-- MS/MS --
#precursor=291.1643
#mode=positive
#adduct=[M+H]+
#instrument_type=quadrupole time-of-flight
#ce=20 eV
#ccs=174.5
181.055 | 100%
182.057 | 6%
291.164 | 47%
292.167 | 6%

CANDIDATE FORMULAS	C9H21F3N4O3 (+1.5 ppm), C15H22N4S (+1.7 ppm), C13H24FN2O2P (+3.7 ppm), C14H26O4S (+6.4 ppm), C17H23ClN2 (+7.1 ppm); 16 CHNOPSFCl formulas within 10 ppm
FORMULA	C15H22N4S
FRAGMENTS	181.055 C7H9N4S+
GROUPS	thioether; pyrimidine
SMILES	Cc1cc2nnc(SC3CCC(C)(C)CC3)n2c(C)n1
